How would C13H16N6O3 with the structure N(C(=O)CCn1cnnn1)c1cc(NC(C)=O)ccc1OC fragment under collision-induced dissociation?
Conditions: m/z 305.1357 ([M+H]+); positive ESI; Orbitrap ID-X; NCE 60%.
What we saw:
43.0177	21
55.0176	22
55.0289	39
94.0648	24
95.0488	22
107.0601	65
108.0441	42
108.0679	58
122.0597	22
123.0675	19
124.0628	100
139.0863	94
140.0704	20
148.0629	22
149.0582	21
150.0422	70
160.0629	11
164.0818	18
166.0736	26
181.0971	11
